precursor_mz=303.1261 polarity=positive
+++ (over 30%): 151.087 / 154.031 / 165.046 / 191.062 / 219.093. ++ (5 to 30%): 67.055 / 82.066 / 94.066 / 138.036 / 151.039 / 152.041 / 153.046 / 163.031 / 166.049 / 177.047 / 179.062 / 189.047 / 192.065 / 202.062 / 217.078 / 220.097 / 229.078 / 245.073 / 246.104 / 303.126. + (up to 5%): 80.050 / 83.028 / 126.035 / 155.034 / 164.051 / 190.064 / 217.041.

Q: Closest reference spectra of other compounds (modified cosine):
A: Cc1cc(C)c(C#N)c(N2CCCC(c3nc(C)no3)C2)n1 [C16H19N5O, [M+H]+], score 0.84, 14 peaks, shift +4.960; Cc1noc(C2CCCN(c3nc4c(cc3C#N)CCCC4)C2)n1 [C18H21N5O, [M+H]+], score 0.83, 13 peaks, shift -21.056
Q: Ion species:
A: [M+H]+
Q: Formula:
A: C15H15FN4O2
Q: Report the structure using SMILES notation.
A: Cc1noc(C2CCCN(c3nc4c(F)cccc4o3)C2)n1
Q: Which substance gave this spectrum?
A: 4-fluoro-2-[3-(3-methyl-1,2,4-oxadiazol-5-yl)piperidin-1-yl]-1,3-benzoxazole
Q: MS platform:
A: Bruker timsTOF Pro 2
Q: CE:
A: 40 eV
Q: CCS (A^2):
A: 162.9
